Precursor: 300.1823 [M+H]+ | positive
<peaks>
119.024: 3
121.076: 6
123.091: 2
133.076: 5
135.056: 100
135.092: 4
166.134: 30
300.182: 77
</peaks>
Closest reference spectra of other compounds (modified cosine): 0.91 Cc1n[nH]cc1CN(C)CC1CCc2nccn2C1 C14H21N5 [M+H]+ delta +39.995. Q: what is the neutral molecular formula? C16H21N5O. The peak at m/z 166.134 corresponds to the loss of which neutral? C7H6N2O. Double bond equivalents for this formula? 9. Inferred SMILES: Cc1cc(NC(=O)N(C)CC2CCc3nccn3C2)ccn1. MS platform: Bruker timsTOF Pro 2. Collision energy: stepped 20/40/60 eV. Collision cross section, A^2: 168.8.
